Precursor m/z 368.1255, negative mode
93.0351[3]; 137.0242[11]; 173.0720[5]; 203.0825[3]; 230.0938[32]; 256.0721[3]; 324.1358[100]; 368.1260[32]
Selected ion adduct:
[M-H]-
Monoisotopic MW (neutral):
369.1325
Which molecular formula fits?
C19H19N3O5
Q: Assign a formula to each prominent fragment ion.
324.1358 C18H18N3O3-, 230.0938 C12H12N3O2-, 203.0825 C11H11N2O2-, 173.0720 C10H9N2O-, 137.0242 C7H5O3-, 93.0351 C6H5O-
Structural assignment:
Cc1oc(CN(C)C(=O)c2cc(C3CC3)nc3onc(C)c23)cc1C(=O)O
Instrument:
Bruker timsTOF Pro 2
CE:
20 eV
Collision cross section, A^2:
193.2
